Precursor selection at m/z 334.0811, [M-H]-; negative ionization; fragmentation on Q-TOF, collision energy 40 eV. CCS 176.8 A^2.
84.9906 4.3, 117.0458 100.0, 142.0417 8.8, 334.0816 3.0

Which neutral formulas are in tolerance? C16H12F3N3O2 (+0.6 ppm), C11H10FN9O3 (-2.1 ppm), C13H14ClN7O2 (-4.1 ppm), C15H20Cl2FNO2 (+8.5 ppm); 81 CHNOPSFCl formulas within 10 ppm. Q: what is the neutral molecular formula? C16H12F3N3O2. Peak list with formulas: 117.0458 C7H5N2-, 84.9906 CF3O-. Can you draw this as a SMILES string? O=C(NCc1ccccc1OC(F)(F)F)c1c[nH]c2ncccc12.
